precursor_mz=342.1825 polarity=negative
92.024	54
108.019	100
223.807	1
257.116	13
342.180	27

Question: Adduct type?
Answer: [M-H]-
Question: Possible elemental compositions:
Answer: C19H25N3O3 (+0.5 ppm), C12H25N9OS (-1.5 ppm), C16H29ClF3NO (+2.3 ppm), C16H32ClF2NS (-4.2 ppm), C18H30ClNO3 (-4.8 ppm); 38 CHNOPSFCl formulas within 10 ppm
Question: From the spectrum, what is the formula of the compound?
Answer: C19H25N3O3
Question: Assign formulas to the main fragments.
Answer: 108.019 C4H2N3O-, 92.024 C4H2N3-
Question: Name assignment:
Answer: 3-(2-methylpropoxy)-N-{1-[(oxolan-2-yl)methyl]-1H-pyrazol-4-yl}benzamide
Question: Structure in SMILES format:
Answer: CC(C)COc1cccc(C(=O)Nc2cnn(CC3CCCO3)c2)c1
Question: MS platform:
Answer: Bruker timsTOF Pro 2
Question: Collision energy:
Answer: 40 eV
Question: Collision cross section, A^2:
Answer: 213.1
